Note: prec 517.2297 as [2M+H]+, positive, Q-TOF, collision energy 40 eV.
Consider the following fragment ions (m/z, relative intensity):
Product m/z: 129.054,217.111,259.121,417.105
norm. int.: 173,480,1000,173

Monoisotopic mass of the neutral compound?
258.1117
Parent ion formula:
C26H29N8O4+
Chemical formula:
C13H14N4O2
What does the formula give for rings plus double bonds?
9
Output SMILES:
Cc1nc(CNc2cccc3c2CCNC3=O)no1
